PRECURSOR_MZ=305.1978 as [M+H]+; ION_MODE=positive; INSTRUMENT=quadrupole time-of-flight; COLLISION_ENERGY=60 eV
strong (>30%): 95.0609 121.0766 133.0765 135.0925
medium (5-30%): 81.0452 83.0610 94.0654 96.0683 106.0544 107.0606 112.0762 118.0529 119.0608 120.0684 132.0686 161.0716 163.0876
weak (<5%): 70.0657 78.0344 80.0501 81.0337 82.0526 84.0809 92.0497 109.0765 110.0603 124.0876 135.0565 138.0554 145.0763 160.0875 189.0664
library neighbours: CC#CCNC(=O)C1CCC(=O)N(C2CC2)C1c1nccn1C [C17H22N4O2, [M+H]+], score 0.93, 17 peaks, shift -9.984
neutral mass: 304.1899
formula: C16H24N4O2
precursor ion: C16H25N4O2+
fragments: 135.0925 C8H11N2+, 133.0765 C8H9N2+, 121.0766 C7H9N2+, 120.0684 C7H8N2+, 119.0608 C7H7N2+, 112.0762 C6H10NO+, 95.0609 C5H7N2+, 83.0610 C4H7N2+
groups: amide, lactam, imidazole
smiles: CCC=CCNC(=O)C1CCC(=O)N(C)C1c1nccn1C
